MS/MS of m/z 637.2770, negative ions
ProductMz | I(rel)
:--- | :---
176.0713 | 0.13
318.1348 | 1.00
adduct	[2M-H]-
formula	C17H21NO5
fragments	318.1348 C17H20NO5-, 176.0713 C10H10NO2-
smiles	O=C(O)CC1(NC(=O)c2ccc3c(c2)CCOC3)CCOCC1
name	2-[4-(3,4-dihydro-1H-2-benzopyran-6-amido)oxan-4-yl]acetic acid
instrument	Bruker timsTOF Pro 2
collision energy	40 eV
ccs	240.9
